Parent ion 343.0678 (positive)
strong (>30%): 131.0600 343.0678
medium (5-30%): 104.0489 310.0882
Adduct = [M+H]+
Neutral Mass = 342.0609
Formula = C16H14N4OS2
Fragments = 131.0600 C8H7N2+
Rdbe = 12
Smiles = Cc1cc2c(=O)n(C)c(SCc3nc4ccccc4[nH]3)nc2s1
Instrument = Orbitrap ID-X
Collision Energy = merged NCE 20/30/60
